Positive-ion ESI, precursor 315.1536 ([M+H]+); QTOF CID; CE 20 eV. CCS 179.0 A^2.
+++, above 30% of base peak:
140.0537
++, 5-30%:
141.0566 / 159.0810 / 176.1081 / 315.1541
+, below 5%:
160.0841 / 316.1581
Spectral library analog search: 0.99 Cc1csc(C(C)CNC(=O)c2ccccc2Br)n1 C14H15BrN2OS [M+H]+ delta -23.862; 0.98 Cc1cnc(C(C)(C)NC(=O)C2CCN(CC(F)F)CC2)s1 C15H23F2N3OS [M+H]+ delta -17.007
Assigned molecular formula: C18H22N2OS
Suggested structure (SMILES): CCC(C)(NC(=O)c1ccc(C2CCC2)cc1)c1nccs1
